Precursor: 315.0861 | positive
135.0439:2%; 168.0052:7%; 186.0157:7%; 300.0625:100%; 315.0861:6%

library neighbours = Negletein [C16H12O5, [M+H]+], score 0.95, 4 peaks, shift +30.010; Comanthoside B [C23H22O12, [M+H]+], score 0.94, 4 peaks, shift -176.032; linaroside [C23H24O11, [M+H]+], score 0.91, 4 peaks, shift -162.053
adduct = [M+H]+
formula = C17H14O6
class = Phenylpropanoids and polyketides / Flavonoids
np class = Shikimates and Phenylpropanoids > Flavonoids
smiles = COc1ccc(-c2cc(=O)c3c(O)c(OC)c(O)cc3o2)cc1
name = Pectolinarigenin
main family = Asteraceae
instrument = Orbitrap ID-X
collision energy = NCE 45
